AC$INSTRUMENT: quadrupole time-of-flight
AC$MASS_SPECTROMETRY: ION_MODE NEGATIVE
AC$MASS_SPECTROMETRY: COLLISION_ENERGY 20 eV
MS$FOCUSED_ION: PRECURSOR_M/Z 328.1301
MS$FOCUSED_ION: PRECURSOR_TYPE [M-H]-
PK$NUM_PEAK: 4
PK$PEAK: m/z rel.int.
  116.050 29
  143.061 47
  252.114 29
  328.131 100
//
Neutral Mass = 329.1376
Precursor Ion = C17H18N3O4-
Fragments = 252.114 C15H14N3O-; 143.061 C9H7N2-
Formula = C17H19N3O4
Rdbe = 10
Groups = carboxylic acid; amide; methoxy; benzene ring; pyrrolidine; pyrazole
Smiles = COC1CN(C(=O)c2ccn(-c3ccccc3)n2)C(C)(C(=O)O)C1
